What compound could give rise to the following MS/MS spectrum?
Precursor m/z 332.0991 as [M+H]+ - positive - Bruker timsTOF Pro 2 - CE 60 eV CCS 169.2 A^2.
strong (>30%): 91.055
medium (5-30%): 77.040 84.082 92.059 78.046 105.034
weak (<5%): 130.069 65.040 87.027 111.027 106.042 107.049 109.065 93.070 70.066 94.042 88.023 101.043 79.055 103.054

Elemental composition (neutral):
C14H21NO4S2
Elucidated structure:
O=S1CCN(S(=O)(=O)c2cc(C)ccc2OC)CC(C)C1
